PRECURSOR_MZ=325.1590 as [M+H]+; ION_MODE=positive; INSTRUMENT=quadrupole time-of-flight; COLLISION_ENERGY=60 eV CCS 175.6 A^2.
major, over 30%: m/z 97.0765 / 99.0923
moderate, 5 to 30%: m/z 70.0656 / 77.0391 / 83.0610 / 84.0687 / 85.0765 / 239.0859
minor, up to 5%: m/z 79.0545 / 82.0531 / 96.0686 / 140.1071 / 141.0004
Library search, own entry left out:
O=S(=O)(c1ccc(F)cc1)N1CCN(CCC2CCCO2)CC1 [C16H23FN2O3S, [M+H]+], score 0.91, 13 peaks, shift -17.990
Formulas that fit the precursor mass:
C16H24N2O3S (+3.0 ppm), C14H26FO5P (+4.7 ppm), C16H24F4S (-5.4 ppm), C18H25ClO3 (+7.7 ppm), C21H24OS (-9.4 ppm); 39 CHNOPSFCl formulas within 10 ppm
Deduce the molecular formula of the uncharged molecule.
C16H24N2O3S
Key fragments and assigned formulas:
239.0859 C11H15N2O2S+, 99.0923 C5H11N2+, 97.0765 C5H9N2+, 85.0765 C4H9N2+, 84.0687 C4H8N2+, 83.0610 C4H7N2+, 77.0391 C6H5+, 70.0656 C4H8N+
Candidate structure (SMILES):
O=S(=O)(c1ccccc1)N1CCN(CCC2CCCO2)CC1
Exam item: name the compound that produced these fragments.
1-(benzenesulfonyl)-4-[2-(oxolan-2-yl)ethyl]piperazine
